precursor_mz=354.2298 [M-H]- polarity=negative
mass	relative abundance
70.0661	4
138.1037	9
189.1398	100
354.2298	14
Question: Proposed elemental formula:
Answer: C20H29N5O
Question: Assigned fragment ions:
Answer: 189.1398 C12H17N2-; 138.1037 C7H12N3-; 70.0661 C4H8N-
Question: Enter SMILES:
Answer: C(C)C1CN(C)c2ccccc2CN1C(=O)Nc1cc(CCC)nn1C
Question: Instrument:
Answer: Orbitrap ID-X
Question: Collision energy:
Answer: 30% (normalized)
